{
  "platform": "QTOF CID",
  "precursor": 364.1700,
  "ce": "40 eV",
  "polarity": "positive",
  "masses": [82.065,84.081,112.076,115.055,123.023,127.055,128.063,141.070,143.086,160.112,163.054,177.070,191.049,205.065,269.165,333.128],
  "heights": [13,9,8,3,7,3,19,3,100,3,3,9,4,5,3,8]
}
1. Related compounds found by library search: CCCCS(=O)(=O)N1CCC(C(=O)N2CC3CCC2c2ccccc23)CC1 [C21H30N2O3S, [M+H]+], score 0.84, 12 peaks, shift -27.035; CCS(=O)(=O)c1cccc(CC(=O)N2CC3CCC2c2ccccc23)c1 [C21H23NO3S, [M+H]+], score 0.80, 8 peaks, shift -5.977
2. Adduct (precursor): [M+H]+
3. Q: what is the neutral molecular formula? C18H25N3O3S
4. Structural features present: amide, sulfonamide, benzene ring, piperidine
5. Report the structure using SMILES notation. N(C)S(=O)(=O)N1CCC(C(=O)N2CC3CCC2c2ccccc23)CC1
